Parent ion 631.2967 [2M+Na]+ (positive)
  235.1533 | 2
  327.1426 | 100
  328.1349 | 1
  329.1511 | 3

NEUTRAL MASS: 304.1535
FORMULA: C15H20N4O3
GROUPS: amide, methoxy, pyrrolidine, pyrimidine
SMILES: COCC1(C(N)=O)CCCN1C(=O)c1cnc(C2CC2)nc1
NAME: 1-(2-cyclopropylpyrimidine-5-carbonyl)-2-(methoxymethyl)pyrrolidine-2-carboxamide
INSTRUMENT: Bruker timsTOF Pro 2
COLLISION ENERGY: 60 eV
CCS: 248.8
